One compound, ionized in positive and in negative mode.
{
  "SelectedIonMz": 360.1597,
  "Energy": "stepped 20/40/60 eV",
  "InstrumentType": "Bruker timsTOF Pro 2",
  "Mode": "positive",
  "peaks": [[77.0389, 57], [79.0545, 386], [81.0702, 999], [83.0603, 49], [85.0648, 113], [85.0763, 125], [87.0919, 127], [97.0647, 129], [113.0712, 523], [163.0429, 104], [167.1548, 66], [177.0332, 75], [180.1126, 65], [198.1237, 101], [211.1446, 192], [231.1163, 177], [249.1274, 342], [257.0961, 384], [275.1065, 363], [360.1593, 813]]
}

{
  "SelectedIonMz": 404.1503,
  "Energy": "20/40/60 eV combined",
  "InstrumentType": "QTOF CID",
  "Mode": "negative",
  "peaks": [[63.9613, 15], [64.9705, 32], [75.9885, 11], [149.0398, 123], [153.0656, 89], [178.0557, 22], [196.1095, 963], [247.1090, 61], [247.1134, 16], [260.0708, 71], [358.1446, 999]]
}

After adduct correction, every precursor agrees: 359.1524 from 360.1597 as [M+H]+; 359.1521 from 404.1503 as [M+HCOO]-.
Which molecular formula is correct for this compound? C15H25N3O5S
Peak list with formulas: from the [M+HCOO]- precursor, 358.1446 C15H24N3O5S-, 260.0708 C9H14N3O4S-, 196.1095 C9H14N3O2-, 153.0656 C7H9N2O2-, 64.9705 HO2S-
Can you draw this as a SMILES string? O=C(NC1CC1)C(=O)N1CCN(S(=O)(=O)CC2CCCCO2)CC1
